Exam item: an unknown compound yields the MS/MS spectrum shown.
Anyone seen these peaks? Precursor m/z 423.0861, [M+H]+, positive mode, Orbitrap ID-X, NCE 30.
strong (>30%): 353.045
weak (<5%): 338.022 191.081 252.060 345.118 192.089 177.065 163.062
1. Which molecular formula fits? C20H20Cl2N2O4
2. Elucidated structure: CN1C(=O)C(C)(C)COc2cc(NC(=O)COc3ccc(Cl)cc3Cl)ccc21
